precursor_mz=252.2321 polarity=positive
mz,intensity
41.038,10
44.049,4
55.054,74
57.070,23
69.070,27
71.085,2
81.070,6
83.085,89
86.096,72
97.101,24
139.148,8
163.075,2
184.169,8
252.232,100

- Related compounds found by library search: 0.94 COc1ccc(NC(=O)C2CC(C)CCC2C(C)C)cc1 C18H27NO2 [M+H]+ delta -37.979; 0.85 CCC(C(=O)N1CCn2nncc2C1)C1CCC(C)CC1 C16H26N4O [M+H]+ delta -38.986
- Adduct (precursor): [M+H-H2O]+
- Neutral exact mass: 269.2355
- Which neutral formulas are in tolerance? C16H31NO2 (-0.3 ppm)
- Which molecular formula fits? C16H31NO2
- Major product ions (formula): 97.101 C7H13+, 86.096 C5H12N+, 83.085 C6H11+, 69.070 C5H9+, 55.054 C4H7+
- Identify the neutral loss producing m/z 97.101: C9H17NO
- Peaks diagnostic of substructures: 57.070 = butyl cation
- Identify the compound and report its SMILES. CCCCC1CCC(C(=O)NCC(C)(O)CC)CC1
- Instrument: Orbitrap ID-X
- Collision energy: NCE 20/30/60 merged
